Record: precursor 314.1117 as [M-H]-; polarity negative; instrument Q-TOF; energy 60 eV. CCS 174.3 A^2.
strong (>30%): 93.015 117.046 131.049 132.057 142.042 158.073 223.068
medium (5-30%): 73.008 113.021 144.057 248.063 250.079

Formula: C17H15F2N3O
Precursor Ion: C17H14F2N3O-
Smiles: Fc1ccc(C2CN(c3nc4ccccc4[nH]3)CCO2)c(F)c1
Name: 2-[2-(2,4-difluorophenyl)morpholin-4-yl]-1H-1,3-benzodiazole
